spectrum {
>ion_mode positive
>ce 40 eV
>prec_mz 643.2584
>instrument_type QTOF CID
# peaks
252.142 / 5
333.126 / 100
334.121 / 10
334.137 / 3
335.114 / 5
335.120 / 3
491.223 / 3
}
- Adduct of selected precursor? [2M+Na]+
- Molecular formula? C15H22N2O3S
- SMILES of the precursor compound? CC(C)CC(=O)Nc1ccc(S(=O)(=O)N2CCCC2)cc1
